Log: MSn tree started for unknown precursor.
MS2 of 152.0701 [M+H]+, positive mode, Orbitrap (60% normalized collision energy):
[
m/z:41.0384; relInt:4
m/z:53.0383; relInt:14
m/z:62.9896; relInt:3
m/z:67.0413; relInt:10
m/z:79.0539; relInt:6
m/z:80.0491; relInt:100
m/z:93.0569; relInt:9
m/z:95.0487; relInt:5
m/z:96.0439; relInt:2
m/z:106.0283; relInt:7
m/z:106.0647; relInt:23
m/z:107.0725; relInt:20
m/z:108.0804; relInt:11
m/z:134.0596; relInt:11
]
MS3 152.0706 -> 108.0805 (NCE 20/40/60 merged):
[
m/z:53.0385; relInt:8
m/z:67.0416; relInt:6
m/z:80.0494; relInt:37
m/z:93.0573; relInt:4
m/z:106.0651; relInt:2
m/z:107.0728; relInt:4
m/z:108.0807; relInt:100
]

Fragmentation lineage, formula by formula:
C8H10NO2+ -(CO2)-> C7H10N+
formula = C8H9NO2
smiles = O=C(O)c1cc2n(c1)CCC2
